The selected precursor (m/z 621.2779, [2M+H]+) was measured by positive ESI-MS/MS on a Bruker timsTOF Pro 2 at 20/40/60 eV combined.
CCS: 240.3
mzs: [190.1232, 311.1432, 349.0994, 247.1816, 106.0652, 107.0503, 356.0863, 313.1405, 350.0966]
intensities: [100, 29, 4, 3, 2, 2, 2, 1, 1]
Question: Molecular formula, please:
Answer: C15H22N2O3S
Question: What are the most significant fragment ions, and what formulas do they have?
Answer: 190.1232 C12H16NO+
Question: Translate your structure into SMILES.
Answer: C=CCNS(=O)(=O)Cc1ccc(NC(=O)C(C)(C)C)cc1
Question: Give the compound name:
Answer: 2,2-dimethyl-N-(4-{[(prop-2-en-1-yl)sulfamoyl]methyl}phenyl)propanamide
